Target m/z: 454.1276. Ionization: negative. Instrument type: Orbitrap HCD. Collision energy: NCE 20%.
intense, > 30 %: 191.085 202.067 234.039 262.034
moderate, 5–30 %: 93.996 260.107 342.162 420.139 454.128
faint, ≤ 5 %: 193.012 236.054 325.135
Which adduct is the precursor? [M-H]-. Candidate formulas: C20H26FN3O4S2 (0.0 ppm), C20H18FN7O5 (-1.0 ppm), C15H18F5N7O4 (+1.8 ppm), C23H25N3O3S2 (+2.5 ppm); 130 CHNOPSFCl formulas within 5 ppm. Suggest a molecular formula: C20H26FN3O4S2. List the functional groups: amide, lactam, sulfonamide, thioether, benzene ring, piperidine, aryl fluoride. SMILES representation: CS(=O)(=O)NCC1CCCCN1C(=O)C1CSC2(c3ccc(F)cc3)CCC(=O)N12.
